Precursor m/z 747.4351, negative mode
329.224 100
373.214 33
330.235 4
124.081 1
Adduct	[2M-H]-
Neutral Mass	374.2206
Formula	C21H30N2O4
Smiles	O=C(N1CCN(C(=O)C2(C(=O)O)CCC2)CC1)C12CC3CC(CC(C3)C1)C2
Instrument	Bruker timsTOF Pro 2
Collision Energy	40 eV
Ccs	268.6
